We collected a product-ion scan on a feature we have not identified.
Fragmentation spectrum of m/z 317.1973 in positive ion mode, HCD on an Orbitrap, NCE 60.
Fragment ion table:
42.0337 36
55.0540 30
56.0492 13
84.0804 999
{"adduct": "[M+H]+", "formula": "C17H24N4O2", "smiles": "Cc1cccc(C(=O)N2CCN(C(=O)CN3CCCC3)CC2)n1"}
